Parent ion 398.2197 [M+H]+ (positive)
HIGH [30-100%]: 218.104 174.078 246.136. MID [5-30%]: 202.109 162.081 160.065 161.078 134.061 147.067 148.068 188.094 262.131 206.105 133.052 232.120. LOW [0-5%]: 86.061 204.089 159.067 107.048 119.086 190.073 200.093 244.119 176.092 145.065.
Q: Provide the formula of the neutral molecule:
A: C21H27N5O3
Q: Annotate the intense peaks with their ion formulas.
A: 262.131 C12H16N5O2+, 202.109 C10H12N5+, 188.094 C9H10N5+, 174.078 C8H8N5+, 147.067 C7H7N4+
Q: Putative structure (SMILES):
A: Cc1ccc(C)c(OCC(O)Cn2cnc3c(N4CCOCC4)ncnc32)c1C
Q: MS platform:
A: Bruker timsTOF Pro 2
Q: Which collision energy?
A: 60 eV
Q: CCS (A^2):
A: 200.9
